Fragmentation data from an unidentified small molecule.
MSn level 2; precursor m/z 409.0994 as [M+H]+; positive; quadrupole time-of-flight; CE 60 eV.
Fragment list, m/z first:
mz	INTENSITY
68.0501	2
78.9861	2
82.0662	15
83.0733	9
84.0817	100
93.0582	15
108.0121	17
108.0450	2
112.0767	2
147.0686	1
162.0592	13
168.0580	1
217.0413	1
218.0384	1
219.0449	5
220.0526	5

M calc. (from [M+H]+): 409.0994 - 1.0073 = 408.0921 Da
Mass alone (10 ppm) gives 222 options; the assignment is C19H21ClN2O4S, error +2.6 ppm, RDBE 10.
Given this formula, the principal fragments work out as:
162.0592 C6H12NO2S+, loss of C13H10ClNO2
108.0121 C2H6NO2S+, loss of C17H16ClNO2
93.0582 C6H7N+, loss of C13H15ClNO4S
84.0817 C5H10N+, loss of C14H12ClNO4S; tetrahydropyridinium (piperidine type)
82.0662 C5H8N+, loss of C14H14ClNO4S
Here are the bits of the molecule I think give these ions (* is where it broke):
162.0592 *C1CCN(S(C)(=O)=O)CC1
93.0582 *Nc1ccc(*)cc1
84.0817 *C1CCN(*)CC1
82.0662 *C1CCN(*)CC1
The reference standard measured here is N-[4-(2-chlorophenoxy)phenyl]-1-methanesulfonylpiperidine-4-carboxamide, C19H21ClN2O4S, c1cc(NC(=O)C2CCN(S(C)(=O)=O)CC2)ccc1Oc1ccccc1Cl.
